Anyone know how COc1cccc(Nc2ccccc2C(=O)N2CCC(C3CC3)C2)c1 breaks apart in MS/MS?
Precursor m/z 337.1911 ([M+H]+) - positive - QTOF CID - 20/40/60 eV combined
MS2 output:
226.0880 [1000] C14H12NO2+
183.0693 [654] C12H9NO+
211.0641 [80] C13H9NO2+
154.0661 [51] C11H8N+
337.1926 [36] C21H25N2O2+
112.1132 [30] C7H14N+
